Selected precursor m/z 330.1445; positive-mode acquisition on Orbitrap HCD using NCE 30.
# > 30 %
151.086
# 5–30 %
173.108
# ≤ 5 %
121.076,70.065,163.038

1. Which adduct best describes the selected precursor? [M+H]+
2. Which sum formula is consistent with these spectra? C17H19N3O4
3. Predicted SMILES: O=C(OC)c1ccc(C(=O)NCc2nn(C)c3c2COCC3)cc1
